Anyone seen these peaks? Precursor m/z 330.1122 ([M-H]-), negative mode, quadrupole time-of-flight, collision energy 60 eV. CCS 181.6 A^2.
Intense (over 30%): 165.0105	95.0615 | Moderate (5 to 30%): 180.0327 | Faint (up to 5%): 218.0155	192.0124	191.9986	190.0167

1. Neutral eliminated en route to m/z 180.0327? C8H10N2O
2. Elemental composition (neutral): C16H18ClN5O
3. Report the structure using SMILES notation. c1(NC(=O)C(C)n2nc(C)cc2C)nc2cccc(Cl)c2n1C
4. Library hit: N-(7-chloro-1-methyl-1H-1,3-benzodiazol-2-yl)-2-(3,5-dimethyl-1H-pyrazol-1-yl)propanamide
